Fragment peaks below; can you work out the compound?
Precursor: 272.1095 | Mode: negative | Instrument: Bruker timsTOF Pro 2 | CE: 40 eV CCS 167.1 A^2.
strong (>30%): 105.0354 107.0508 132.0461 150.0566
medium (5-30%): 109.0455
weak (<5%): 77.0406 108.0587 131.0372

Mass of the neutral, [M-H]- basis: 272.1095 + 1.0073 = 273.1168 Da
23 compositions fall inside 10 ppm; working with C16H16FNO2 (+1.0 ppm; RDBE 9).
Product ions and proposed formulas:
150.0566 C8H8NO2-, loss of C8H7F
109.0455 C7H6F-, loss of C9H9NO2
107.0508 C7H7O-, loss of C9H8FNO
Annotation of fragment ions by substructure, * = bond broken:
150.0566 *NC(=O)c1cc(C)ccc1O
109.0455 *Cc1ccc(F)cc1
107.0508 *c1cc(C)ccc1O
It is N-[2-(4-fluorophenyl)ethyl]-2-hydroxy-5-methylbenzamide, C16H16FNO2; SMILES string Cc1ccc(O)c(C(=O)NCCc2ccc(F)cc2)c1.
